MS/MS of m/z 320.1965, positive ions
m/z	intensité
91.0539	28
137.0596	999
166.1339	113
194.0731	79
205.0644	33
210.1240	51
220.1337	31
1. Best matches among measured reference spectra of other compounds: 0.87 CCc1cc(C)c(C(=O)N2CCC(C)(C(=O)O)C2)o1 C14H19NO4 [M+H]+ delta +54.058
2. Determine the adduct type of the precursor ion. [M+H]+
3. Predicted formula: C17H25N3O3
4. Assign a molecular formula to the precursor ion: C17H26N3O3+
5. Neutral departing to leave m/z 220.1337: C4H8N2O
6. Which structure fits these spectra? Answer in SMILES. CCCc1occc1C(=O)N1CCC(N2CCCNC2=O)CC1
7. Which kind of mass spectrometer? Orbitrap ID-X
8. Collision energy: NCE 30
